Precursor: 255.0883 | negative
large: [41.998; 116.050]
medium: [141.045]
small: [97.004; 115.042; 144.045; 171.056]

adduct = [M-H]-
candidate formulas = C10H16ClF3N2 (+0.6 ppm), C8H13ClN8 (+1.6 ppm), C13H12N4O2 (-1.8 ppm), C8H12F4N4O (+3.3 ppm); 9 CHNOPSFCl formulas within 5 ppm
formula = C13H12N4O2
diagnostic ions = 41.998 = cyanate
smiles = Cc1noc(CNC(=O)c2cc3ccccc3[nH]2)n1
instrument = Orbitrap ID-X
collision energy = NCE 60
